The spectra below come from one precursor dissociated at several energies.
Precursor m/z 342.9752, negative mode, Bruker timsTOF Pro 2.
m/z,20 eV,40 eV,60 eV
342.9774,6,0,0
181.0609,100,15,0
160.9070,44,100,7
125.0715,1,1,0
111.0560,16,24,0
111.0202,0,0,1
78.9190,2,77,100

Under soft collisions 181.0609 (C8H9N2O3-) leads; under hard collisions 78.9190 (Br-) leads.
adduct: [M-H]-
formula: C12H13BrN2O3S
smiles: c1cc(Br)c(C(=O)NC2CC(=O)N(C(C)C)C2=O)s1
name: 3-bromo-N-[2,5-dioxo-1-(propan-2-yl)pyrrolidin-3-yl]thiophene-2-carboxamide
